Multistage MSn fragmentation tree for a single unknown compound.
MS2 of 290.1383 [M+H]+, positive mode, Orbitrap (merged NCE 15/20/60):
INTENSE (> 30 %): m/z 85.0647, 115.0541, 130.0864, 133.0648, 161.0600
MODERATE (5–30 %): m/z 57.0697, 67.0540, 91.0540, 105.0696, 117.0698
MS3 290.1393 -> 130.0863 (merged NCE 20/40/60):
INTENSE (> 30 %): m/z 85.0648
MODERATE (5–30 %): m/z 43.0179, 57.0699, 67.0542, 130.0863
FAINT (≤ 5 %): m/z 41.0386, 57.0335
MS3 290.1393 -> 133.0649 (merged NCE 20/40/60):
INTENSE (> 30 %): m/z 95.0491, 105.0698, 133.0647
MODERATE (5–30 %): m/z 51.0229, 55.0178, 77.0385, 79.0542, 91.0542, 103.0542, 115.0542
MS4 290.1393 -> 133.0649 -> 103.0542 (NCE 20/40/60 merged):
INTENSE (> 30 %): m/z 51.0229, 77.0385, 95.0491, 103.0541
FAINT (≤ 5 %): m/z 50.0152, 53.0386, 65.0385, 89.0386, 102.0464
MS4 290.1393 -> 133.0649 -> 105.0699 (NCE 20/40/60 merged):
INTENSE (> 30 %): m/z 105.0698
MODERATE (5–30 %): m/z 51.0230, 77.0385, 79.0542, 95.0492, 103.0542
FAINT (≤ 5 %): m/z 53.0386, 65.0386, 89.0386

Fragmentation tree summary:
C16H20NO4+ -(C10H8O2)-> C6H12NO2+
C16H20NO4+ -(C7H11NO3)-> C9H9O+ -(CH2O)-> C8H7+
C16H20NO4+ -(C7H11NO3)-> C9H9O+ -(CO)-> C8H9+
Q: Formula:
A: C16H19NO4
Q: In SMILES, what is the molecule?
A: O=C(NC1(C(=O)O)CCc2ccccc21)C1CCCCO1
Q: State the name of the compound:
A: 1-(oxane-2-amido)-2,3-dihydro-1H-indene-1-carboxylic acid
